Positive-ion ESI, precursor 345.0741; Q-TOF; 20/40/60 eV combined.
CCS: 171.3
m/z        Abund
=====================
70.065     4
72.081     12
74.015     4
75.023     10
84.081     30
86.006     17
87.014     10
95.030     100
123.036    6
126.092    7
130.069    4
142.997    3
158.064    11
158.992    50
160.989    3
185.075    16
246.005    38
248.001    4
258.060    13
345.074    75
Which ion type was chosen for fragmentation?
[M+H]+
Monoisotopic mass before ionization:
344.0665
Formula, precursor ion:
C14H18FN2O3S2+
Label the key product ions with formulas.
246.005 C9H9FNO2S2+; 158.992 C6H4FO2S+; 95.030 C6H4F+; 86.006 C3H4NS+; 84.081 C5H10N+
Which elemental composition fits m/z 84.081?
C5H10N+
To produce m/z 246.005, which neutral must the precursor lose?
C5H9NO
Are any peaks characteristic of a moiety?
70.065 = pyrrolinium (proline/pyrrolidine immonium)
Which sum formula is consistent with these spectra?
C14H17FN2O3S2
Hydrogen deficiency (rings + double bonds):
7
Which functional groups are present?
amide, sulfonamide, thioether, benzene ring, pyrrolidine, aryl fluoride
Tentative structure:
Fc1ccc(S(=O)(=O)N2CSCC2C(=O)N2CCCC2)cc1
Structure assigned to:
3-(4-fluorobenzenesulfonyl)-4-(pyrrolidine-1-carbonyl)-1,3-thiazolidine
